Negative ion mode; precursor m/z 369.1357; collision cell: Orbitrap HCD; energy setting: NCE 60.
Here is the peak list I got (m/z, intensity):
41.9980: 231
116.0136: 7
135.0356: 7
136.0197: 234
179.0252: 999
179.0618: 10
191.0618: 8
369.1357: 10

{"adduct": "[M-H]-", "formula": "C19H19FN4O3", "groups": "amide, benzene ring, piperidine, pyrimidine, aryl fluoride", "smiles": "Cn1cccc1C(=O)N1CCC(n2c(=O)[nH]c3ccc(F)cc3c2=O)CC1", "name": "6-fluoro-3-(1-(1-methyl-1H-pyrrole-2-carbonyl)piperidin-4-yl)quinazoline-2,4(1H,3H)-dione"}
